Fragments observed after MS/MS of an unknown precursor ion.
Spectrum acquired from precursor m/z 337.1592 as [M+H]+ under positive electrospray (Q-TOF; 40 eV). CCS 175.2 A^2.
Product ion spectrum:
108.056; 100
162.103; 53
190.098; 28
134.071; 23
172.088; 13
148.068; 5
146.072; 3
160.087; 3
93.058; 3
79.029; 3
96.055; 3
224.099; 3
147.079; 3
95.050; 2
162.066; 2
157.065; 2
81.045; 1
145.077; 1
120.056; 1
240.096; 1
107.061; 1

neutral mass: 336.1510
precursor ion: C15H19F2N6O+
fragments: 190.098 C10H12N3O+, 162.103 C9H12N3+, 160.087 C9H10N3+, 148.068 C5H8F2N3+, 146.072 C8H8N3+, 134.071 C7H8N3+, 108.056 C5H6N3+
formula: C15H18F2N6O
rdbe: 9
groups: amide; aniline nitrogen; piperidine; pyrazole
smiles: c1(N2CCC(C(=O)Nc3ccn(CC(F)F)n3)CC2)cnccn1
